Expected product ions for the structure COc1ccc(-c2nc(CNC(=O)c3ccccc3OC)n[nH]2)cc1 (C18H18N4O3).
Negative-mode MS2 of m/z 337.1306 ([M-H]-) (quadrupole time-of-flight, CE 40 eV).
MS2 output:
103.043=2,
118.030=100,
159.057=9,
174.064=2,
186.051=5,
186.059=2,
187.063=39,
187.098=2,
188.073=4,
189.054=9,
201.070=2,
201.078=7,
290.084=4,
322.107=87,
337.133=3
Collision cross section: 188.8
